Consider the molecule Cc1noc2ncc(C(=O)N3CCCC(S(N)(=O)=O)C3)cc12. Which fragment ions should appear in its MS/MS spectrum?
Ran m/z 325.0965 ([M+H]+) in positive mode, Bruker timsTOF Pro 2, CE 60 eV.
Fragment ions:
less abundant (5-30%) at m/z 82.030,106.030,106.054,136.040,175.051.
abundant (>30%) at m/z 78.035,105.046,133.041,134.048,161.036,163.051,190.062.
